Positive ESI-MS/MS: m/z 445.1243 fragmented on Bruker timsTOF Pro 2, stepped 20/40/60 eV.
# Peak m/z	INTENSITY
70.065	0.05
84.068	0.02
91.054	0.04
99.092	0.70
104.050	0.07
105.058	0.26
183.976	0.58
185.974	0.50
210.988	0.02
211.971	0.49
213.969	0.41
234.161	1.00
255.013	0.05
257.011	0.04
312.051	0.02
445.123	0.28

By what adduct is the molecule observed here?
[M+H]+
What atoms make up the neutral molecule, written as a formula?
C21H25BrN4O2
What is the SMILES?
Cc1ccc(Br)c(CC(=O)N2CCN(CC(=O)NCc3ccccc3)CC2)n1
What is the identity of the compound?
N-benzyl-2-{4-[2-(3-bromo-6-methylpyridin-2-yl)acetyl]piperazin-1-yl}acetamide
